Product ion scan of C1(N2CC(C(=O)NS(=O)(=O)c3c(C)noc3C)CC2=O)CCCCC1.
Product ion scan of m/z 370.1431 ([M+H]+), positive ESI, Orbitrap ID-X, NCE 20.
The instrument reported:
30-100% at m/z 98.060 [C5H8NO+], 112.112 [C7H14N+], 193.133 [C11H17N2O+], 288.065 [C10H14N3O5S+], 370.142 [C16H24N3O5S+].
5-30% at m/z 112.039 [C5H6NO2+], 177.033 [C5H9N2O3S+], 291.101.
